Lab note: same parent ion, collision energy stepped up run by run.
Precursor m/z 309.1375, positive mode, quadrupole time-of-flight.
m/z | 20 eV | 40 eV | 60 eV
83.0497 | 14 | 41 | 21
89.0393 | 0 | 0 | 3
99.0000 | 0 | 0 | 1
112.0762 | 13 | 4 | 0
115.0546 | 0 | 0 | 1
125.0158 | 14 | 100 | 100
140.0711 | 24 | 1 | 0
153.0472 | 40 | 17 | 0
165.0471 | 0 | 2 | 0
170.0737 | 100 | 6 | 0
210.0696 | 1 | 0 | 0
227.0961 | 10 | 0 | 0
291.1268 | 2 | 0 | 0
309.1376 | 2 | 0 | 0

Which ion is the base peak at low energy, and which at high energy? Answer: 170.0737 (C9H13ClN+) and 125.0158 (C7H6Cl+), respectively.
{"adduct": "[M+H]+", "fragments": "170.0737 C9H13ClN+, 153.0472 C9H10Cl+, 140.0711 C7H10NO2+, 125.0158 C7H6Cl+, 112.0762 C6H10NO+, 83.0497 C5H7O+", "formula": "C16H21ClN2O2", "smiles": "CC(Cc1ccccc1Cl)NC(=O)CNC(=O)C1CC1C"}
